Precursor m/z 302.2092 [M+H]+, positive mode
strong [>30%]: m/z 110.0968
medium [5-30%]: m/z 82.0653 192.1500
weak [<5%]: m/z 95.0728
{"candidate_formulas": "C15H23N7 (+1.4 ppm), C14H27N3O4 (+5.9 ppm), C12H27N7S (-9.8 ppm); 9 CHNOPSFCl formulas within 10 ppm", "formula": "C15H23N7", "smiles": "Cc1cnn(CC2CCCCN2Cc2nnnn2C2CC2)c1", "instrument": "Bruker timsTOF Pro 2", "collision_energy": "40 eV", "ccs": "171.6"}
